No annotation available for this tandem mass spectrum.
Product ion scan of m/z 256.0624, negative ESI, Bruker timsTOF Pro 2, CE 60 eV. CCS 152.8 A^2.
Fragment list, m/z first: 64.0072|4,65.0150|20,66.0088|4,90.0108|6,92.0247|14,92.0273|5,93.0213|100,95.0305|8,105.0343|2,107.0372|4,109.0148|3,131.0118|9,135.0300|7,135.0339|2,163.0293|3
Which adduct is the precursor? [M-H]-. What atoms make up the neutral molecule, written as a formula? C12H8FN5O. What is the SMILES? O=C(Nc1ccnc2ncnn12)c1ccc(F)cc1.
